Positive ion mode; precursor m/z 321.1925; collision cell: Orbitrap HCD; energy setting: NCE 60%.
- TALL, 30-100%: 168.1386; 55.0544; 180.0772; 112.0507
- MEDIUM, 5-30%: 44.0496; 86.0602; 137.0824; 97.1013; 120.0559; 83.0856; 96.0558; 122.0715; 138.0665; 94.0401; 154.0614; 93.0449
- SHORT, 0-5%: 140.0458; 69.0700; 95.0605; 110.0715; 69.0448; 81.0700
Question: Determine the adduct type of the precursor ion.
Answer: [M+H]+
Question: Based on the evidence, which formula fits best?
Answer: C16H24N4O3
Question: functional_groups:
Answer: ester; amide; methoxy; pyrimidine
Question: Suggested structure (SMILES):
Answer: COC(=O)c1nccc(NCCNC(=O)CC2CCCCC2)n1
